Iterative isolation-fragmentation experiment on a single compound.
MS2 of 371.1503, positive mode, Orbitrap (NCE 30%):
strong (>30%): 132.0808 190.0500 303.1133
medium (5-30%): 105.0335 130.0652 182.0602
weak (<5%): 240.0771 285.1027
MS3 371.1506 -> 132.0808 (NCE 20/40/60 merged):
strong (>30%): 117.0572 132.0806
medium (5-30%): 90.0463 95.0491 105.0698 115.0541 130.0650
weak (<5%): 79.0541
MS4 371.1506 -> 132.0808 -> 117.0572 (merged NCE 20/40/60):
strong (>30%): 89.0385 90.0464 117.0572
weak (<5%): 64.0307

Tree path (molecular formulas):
C22H19N4O2+ -(C13H9N3O2)-> C9H10N+ -(CH3)-> C8H7N+
- What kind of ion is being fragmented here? [M+H]+
- Suggest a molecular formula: C22H18N4O2
- Structure, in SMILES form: O=C(c1coc(-c2ccccc2)n1)N1CC(n2cccn2)Cc2ccccc21
